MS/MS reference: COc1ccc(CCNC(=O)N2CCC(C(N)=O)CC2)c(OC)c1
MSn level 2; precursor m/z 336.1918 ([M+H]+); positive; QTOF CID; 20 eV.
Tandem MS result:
Mz:84.081 | y:3 | label:C5H10N+
Mz:112.076 | y:66 | label:C6H10NO+
Mz:123.055 | y:2 | label:C6H7N2O+
Mz:127.087 | y:7 | label:C6H11N2O+
Mz:129.103 | y:100 | label:C6H13N2O+
Mz:155.082 | y:23 | label:C7H11N2O2+
Mz:165.091 | y:46 | label:C10H13O2+
Mz:197.093 | y:3
Mz:208.097 | y:8 | label:C11H14NO3+
Mz:336.192 | y:46 | label:C17H26N3O4+
Ion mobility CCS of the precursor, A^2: 178.6
